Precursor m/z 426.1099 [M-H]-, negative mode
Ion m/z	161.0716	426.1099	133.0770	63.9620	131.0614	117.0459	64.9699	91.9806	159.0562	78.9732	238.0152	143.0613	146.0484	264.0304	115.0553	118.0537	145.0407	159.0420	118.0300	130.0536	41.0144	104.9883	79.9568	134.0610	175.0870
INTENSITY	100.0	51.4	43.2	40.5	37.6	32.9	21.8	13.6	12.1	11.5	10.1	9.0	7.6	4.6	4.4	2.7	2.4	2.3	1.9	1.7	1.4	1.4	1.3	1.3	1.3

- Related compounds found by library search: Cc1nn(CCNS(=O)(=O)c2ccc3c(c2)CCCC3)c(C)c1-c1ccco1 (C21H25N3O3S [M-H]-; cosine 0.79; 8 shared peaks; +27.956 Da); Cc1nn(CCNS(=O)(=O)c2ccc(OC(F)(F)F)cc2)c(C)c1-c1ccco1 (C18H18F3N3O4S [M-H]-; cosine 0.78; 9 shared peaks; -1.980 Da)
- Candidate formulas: C10H27Cl2N7O5S (+0.1 ppm), C19H20F3N3O3S (-1.3 ppm), C18H18N7O4P (+3.2 ppm), C11H22ClN9O5S (+4.4 ppm), C15H22ClF3N5O2P (+4.7 ppm); 113 CHNOPSFCl formulas within 5 ppm
- What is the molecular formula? C19H20F3N3O3S
- Structure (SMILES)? Cc1nn(CCNS(=O)(=O)Cc2ccc(C(F)(F)F)cc2)c(C)c1-c1ccco1
- Instrument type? Orbitrap ID-X, MSn scans merged into one pseudo-MS2
- Which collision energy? NCE 20/40/45/60 merged
